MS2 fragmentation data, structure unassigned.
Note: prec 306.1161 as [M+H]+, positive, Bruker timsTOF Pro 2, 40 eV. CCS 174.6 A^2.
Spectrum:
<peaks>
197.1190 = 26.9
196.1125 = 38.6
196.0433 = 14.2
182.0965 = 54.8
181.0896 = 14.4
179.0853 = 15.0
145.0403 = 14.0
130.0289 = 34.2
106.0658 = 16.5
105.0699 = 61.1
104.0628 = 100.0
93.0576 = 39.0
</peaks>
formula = C16H19NO3S
smiles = Cc1ccccc1CNc1ccc(S(=O)(=O)CCO)cc1
